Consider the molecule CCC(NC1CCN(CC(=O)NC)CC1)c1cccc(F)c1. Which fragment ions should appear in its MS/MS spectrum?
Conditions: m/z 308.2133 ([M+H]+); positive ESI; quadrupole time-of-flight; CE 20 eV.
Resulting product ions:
Dominant [above 30% of base peak] at m/z 155.1181 [C8H15N2O+] 308.2135 [C17H27FN3O+] 172.1447 [C8H18N3O+].
Intermediate [5-30%] at m/z 96.0811 [C6H10N+] 137.0766 [C9H10F+] 109.0452 [C7H6F+] 101.0713 [C4H9N2O+].
Minor [below 5%] at m/z 124.0760 [C7H10NO+] 249.1762 [C15H22FN2+].
